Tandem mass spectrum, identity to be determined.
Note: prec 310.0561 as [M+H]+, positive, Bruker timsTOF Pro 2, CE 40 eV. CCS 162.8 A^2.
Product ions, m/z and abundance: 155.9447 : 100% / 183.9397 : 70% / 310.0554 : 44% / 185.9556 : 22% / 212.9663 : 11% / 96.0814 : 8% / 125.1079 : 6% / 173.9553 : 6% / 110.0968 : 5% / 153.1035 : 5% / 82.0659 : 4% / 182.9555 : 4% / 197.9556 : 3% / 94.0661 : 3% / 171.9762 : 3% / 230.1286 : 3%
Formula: C13H16BrN3O
Smiles: CN1CC2CN(C(=O)c3ncccc3Br)CC2C1
